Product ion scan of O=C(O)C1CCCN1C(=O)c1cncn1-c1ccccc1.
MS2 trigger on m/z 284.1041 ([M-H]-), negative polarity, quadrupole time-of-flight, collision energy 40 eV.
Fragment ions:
67.0294 24 C3H3N2-
92.0500 15
94.0164 100 C4H2N2O-
95.0246 20 C4H3N2O-
118.0661 16
143.0613 41 C9H7N2-
144.0445 29
169.0409 45 C10H5N2O-
171.0559 27 C10H7N2O-
194.0731 27 C12H8N3-
212.0826 22 C12H10N3O-
240.1145 34 C14H14N3O-
CCS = 167.4
